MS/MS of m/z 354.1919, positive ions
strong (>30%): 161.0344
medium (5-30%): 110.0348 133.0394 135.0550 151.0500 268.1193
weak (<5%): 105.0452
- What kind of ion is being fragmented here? [M+H]+
- Candidate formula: C19H23N5O2
- What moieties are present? amide; benzene ring; imidazole; pyrazole
- SMILES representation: CC(C)c1cc(NC(=O)c2ccc3c(c2)[nH]c(=O)n3C2CCCC2)n[nH]1
- Instrument: Orbitrap ID-X
- Which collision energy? NCE 60
